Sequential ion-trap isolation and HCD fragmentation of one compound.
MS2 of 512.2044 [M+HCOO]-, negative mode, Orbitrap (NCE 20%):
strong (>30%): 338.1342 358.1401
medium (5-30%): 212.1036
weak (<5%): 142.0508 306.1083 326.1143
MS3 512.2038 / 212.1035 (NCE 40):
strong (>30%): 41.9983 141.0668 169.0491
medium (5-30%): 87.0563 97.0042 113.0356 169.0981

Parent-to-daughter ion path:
C23H31FN3O9-, minus C14H17FO6 gives C9H14N3O3-
FORMULA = C22H30FN3O7
SMILES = COC(=O)CC(NC(=O)C(C)NC(=O)C(NC(=O)OCc1ccccc1)C(C)C)C(=O)CF
